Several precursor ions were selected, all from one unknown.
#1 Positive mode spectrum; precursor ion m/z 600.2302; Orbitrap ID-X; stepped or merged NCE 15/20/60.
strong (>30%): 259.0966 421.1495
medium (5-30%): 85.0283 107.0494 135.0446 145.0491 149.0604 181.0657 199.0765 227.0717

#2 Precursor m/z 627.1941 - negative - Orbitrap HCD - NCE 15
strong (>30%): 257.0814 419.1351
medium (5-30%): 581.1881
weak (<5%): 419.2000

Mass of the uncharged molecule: 582.1964 from 600.2302 as [M+NH4]+, 582.1959 from 627.1941 as [M+HCOO]-.
What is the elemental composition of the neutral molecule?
C27H34O14
Major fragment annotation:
from the [M+HCOO]- precursor, 581.1881 C27H33O14-, 419.1351 C21H23O9-, 257.0814 C15H13O4-
Compound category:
Stilbenes
What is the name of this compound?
Gnetifolin K
Top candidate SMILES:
COc1cc(C=Cc2cc(O)cc(OC3OC(CO)C(O)C(O)C3O)c2)ccc1OC1OC(CO)C(O)C(O)C1O
